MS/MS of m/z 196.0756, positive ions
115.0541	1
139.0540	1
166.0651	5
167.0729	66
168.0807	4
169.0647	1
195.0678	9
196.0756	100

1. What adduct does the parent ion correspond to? [M+H]+
2. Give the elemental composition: C13H9NO
3. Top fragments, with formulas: 195.0678 C13H9NO+, 168.0807 C12H10N+, 167.0729 C12H9N+, 166.0651 C12H8N+
4. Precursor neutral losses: CO (carbon monoxide) to 168.0807, CH2O (formaldehyde) to 166.0651
5. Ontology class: Organoheterocyclic compounds > Quinolines and derivatives
6. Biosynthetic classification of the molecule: Alkaloids; Anthranilic acid alkaloids; Acridone alkaloids
7. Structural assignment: O=c1c2ccccc2[nH]c2ccccc12
8. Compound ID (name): acridone
9. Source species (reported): Thamnosma montana
10. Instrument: Orbitrap ID-X
11. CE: merged NCE 20/60/75
